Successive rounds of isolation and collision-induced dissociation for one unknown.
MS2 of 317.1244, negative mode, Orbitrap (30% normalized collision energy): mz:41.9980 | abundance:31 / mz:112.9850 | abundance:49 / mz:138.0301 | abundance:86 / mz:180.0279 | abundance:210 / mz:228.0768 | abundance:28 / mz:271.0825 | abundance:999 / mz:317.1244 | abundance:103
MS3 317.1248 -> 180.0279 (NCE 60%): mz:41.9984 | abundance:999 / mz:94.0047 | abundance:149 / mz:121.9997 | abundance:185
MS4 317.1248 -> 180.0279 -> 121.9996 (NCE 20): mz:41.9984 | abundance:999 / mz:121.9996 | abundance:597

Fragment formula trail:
C15H17N4O4- -(C9H13O)-> C6H4N4O3- -(C2H4NO)-> C4N3O2-
Adduct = [M-H]-
Formula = C15H18N4O4
Smiles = CCOC(=O)N(C)c1c(N)n(Cc2ccccc2)c(=O)[nH]c1=O
